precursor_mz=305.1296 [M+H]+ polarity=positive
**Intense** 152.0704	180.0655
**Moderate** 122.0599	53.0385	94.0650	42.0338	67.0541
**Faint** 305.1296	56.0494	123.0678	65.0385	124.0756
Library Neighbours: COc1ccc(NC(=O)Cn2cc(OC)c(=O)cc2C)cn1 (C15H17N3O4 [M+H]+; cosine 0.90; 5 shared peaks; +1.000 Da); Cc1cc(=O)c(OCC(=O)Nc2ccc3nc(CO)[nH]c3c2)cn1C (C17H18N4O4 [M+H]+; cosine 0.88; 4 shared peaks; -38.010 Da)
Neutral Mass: 304.1223
Candidate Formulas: C16H17FN2O3 (0.0 ppm), C13H21ClF4O (+2.0 ppm), C9H17FN8OS (-2.2 ppm), C11H18ClFN6O (+2.8 ppm), C10H23Cl2FN4O (-3.2 ppm); 21 CHNOPSFCl formulas within 5 ppm
Formula: C16H17FN2O3
Fragments: 180.0655 C9H10NO3+, 152.0704 C8H10NO2+, 122.0599 C7H8NO+, 94.0650 C6H8N+, 42.0338 C2H4N+
Groups: amide; benzene ring; pyridine; aryl fluoride
Smiles: Cc1c(OCC(=O)NCc2ccccc2F)c(=O)ccn1C
Instrument: Orbitrap ID-X, MSn scans merged into one pseudo-MS2
Collision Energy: NCE 15/20/40/60 merged
